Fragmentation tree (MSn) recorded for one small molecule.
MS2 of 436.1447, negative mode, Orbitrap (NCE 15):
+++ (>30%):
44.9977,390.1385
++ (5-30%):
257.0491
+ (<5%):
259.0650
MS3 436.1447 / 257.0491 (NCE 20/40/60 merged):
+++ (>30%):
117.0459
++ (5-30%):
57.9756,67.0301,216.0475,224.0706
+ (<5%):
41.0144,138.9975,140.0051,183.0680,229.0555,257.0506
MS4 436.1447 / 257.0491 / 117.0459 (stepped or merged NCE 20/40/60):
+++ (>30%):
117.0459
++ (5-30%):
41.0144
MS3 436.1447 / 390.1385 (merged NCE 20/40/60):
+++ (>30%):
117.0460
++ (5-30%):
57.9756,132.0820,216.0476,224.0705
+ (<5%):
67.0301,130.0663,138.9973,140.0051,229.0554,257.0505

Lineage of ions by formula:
C22H22N5O3S-, minus C10H13NO2 gives C12H9N4OS-
C22H22N5O3S-, minus CH2O2 gives C21H20N5OS-
Selected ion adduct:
[M+HCOO]-
What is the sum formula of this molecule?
C21H21N5OS
Identify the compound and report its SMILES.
c1(SCC(=O)N2CCCc3ccccc32)nnc2n1CCN2c1ccccc1
